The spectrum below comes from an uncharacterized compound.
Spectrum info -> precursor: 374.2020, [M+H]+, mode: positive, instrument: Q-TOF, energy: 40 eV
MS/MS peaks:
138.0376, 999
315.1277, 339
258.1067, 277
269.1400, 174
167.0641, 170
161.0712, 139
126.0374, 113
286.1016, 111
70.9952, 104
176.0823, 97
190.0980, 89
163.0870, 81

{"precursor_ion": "C19H28N5OS+", "fragments": "315.1277 C16H19N4OS+; 286.1016 C15H16N3OS+; 258.1067 C14H16N3S+; 176.0823 C9H10N3O+; 167.0641 C8H11N2S+; 161.0712 C9H9N2O+; 138.0376 C7H8NS+; 126.0374 C6H8NS+", "formula": "C19H27N5OS", "smiles": "CC(C)NC(=O)c1cnn2c1CC(CNCc1csc(C3CC3)n1)CC2"}
